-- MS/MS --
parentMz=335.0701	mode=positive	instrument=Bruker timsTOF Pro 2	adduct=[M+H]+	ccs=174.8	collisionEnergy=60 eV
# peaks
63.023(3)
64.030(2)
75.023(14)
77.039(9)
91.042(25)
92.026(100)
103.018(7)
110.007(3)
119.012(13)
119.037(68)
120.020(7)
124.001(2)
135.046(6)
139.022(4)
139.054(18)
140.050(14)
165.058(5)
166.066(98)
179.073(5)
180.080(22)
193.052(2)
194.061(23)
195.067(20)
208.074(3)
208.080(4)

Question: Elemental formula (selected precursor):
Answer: C15H15N2O5S+
Question: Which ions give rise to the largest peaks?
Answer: 119.037 C7H5NO+; 119.012 C7H3O2+; 92.026 C6H4O+; 91.042 C6H5N+; 75.023 C6H3+
Question: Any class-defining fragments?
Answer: 77.039 = phenyl
Question: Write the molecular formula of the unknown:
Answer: C15H14N2O5S
Question: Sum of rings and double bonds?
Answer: 10
Question: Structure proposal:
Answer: COC(=O)c1ccc(S(=O)(=O)Nc2ccccc2C(N)=O)cc1
